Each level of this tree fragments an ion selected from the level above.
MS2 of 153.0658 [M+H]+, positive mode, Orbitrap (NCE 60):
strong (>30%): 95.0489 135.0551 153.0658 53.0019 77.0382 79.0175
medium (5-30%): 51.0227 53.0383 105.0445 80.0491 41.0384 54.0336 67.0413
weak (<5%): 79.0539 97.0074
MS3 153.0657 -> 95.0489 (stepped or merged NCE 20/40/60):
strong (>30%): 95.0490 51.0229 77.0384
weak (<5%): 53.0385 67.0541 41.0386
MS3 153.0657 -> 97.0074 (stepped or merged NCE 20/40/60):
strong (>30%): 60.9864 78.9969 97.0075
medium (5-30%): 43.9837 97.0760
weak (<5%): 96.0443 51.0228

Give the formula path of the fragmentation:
C7H9N2O2+ -(CH2N2O)-> C6H7O+
What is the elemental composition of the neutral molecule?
C7H8N2O2
Structural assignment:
O=C(O)c1cc2n(n1)CCC2
